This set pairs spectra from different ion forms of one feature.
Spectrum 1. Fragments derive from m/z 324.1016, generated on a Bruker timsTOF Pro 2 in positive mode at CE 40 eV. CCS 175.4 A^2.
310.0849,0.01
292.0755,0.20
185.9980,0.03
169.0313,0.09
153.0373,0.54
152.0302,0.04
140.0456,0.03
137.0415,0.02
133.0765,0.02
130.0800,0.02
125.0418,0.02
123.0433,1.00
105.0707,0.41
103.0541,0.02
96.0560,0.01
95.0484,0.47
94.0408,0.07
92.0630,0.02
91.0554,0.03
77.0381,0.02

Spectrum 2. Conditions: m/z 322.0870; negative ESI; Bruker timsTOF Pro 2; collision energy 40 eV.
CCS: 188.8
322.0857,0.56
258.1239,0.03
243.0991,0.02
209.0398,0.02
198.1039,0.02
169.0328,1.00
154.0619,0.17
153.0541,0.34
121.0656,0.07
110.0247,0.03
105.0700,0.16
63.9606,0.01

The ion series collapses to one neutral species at 323.0943 from 324.1016 as [M+H]+; 323.0943 from 322.0870 as [M-H]-.
{"formula": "C14H17N3O4S", "fragments": "from the [M+H]+ precursor, 292.0755 C13H14N3O3S+; 169.0313 C8H9O2S+; 153.0373 C8H9OS+; 105.0707 C8H9+; 94.0408 C4H4N3+", "smiles": "c1(C)ccc(S(=O)(=O)Nc2cc(C(=O)OC)nn2C)cc1C", "name": "methyl 5-(3,4-dimethylbenzenesulfonamido)-1-methyl-1H-pyrazole-3-carboxylate"}
